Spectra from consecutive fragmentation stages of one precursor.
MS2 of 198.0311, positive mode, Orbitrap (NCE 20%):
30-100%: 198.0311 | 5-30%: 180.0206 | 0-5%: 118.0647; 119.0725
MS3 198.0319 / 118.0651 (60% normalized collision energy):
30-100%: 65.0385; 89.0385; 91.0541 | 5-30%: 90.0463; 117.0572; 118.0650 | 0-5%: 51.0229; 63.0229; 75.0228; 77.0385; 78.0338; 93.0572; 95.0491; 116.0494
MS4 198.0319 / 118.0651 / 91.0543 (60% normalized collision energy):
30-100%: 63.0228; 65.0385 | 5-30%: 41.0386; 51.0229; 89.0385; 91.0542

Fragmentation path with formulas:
C9H9ClNO2+, minus CHClO2 gives C8H8N+, minus CHN gives C7H7+
adduct: [M+H]+
formula: C9H8ClNO2
smiles: O=C(O)c1cc2c(cc1Cl)NCC2
